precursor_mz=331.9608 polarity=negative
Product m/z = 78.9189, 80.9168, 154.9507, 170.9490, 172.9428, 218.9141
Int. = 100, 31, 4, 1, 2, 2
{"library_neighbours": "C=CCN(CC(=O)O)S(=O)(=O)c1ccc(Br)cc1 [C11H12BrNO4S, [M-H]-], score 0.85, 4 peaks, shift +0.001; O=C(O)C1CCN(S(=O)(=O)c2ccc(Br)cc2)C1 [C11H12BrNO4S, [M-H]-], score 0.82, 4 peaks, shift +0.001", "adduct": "[M-H]-", "formula": "C11H12BrNO4S", "precursor_ion": "C11H11BrNO4S-", "fragments": "154.9507 C6H4Br-; 78.9189 Br-", "smiles": "O=C(O)C1CCCN1S(=O)(=O)c1ccc(Br)cc1", "name": "1-(4-bromobenzenesulfonyl)pyrrolidine-2-carboxylic acid", "instrument": "Bruker timsTOF Pro 2", "collision_energy": "60 eV", "ccs": "163.6"}
